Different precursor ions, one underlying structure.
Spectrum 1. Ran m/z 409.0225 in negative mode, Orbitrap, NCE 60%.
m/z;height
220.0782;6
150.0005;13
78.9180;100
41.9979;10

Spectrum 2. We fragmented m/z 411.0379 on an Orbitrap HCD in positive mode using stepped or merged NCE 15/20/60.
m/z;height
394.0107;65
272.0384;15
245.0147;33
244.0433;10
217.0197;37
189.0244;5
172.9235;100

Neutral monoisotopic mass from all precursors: 410.0298 from 409.0225 as [M-H]-, 410.0306 from 411.0379 as [M+H]+.
{"formula": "C17H19BrN2O3S", "fragments": "from the [M-H]- precursor, 41.9979 CNO-", "smiles": "CCCC1CCc2c(sc(NC(=O)c3ccc(Br)o3)c2C(N)=O)C1", "name": "5-bromo-N-(3-carbamoyl-6-propyl-4,5,6,7-tetrahydro-1-benzothiophen-2-yl)furan-2-carboxamide"}
